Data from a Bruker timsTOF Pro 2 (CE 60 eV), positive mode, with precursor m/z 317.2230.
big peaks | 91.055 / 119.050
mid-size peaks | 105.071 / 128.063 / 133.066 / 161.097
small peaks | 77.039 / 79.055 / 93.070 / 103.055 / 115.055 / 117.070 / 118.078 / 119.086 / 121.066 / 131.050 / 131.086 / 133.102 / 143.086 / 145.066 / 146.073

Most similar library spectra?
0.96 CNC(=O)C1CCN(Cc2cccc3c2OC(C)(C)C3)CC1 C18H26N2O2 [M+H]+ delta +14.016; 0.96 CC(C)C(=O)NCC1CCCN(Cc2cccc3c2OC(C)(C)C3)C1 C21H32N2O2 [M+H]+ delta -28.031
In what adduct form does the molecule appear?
[M+H]+
Q: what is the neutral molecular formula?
C19H28N2O2
Determine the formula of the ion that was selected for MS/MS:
C19H29N2O2+
Determine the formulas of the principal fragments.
161.097 C11H13O+, 128.063 C10H8+, 119.050 C8H7O+, 105.071 C8H9+, 91.055 C7H7+
Give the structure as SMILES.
CC(=O)NCC1CCN(Cc2cccc3c2OC(C)(C)C3)CC1
